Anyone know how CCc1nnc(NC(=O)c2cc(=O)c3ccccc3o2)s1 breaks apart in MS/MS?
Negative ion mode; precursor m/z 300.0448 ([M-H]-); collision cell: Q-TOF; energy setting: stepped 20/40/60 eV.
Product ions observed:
77.0399 24
101.0398 62 (C8H5-)
145.0299 933 (C9H5O2-)
213.0308 630
300.0449 999 (C14H10N3O3S-)
